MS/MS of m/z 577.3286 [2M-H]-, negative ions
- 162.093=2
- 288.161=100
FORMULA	C17H23NO3
FRAGMENTS	288.161 C17H22NO3-
SMILES	CC(C)c1cccc(C(=O)NC2CCC(C(=O)O)CC2)c1
INSTRUMENT	Bruker timsTOF Pro 2
COLLISION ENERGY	40 eV
CCS	263.1
